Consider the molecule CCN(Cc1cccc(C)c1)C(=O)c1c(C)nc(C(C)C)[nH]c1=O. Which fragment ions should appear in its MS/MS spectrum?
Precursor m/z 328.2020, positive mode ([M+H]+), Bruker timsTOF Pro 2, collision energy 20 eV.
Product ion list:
major [30-100%]: [105.071, 257.166, 328.203]
moderate [5-30%]: [150.128, 179.083, 222.124, 283.145]
minor [0-5%]: [165.103, 206.129]
Collision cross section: 177.2
